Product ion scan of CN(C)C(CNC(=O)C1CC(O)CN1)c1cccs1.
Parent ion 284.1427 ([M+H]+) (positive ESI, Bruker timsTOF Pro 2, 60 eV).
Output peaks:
BEGIN PEAKS
• 68.050 → 0.26
• 86.061 → 1.00
• 92.050 → 0.03
• 93.058 → 0.08
• 97.011 → 0.09
• 99.026 → 0.09
• 111.027 → 0.03
• 126.038 → 0.07
END PEAKS
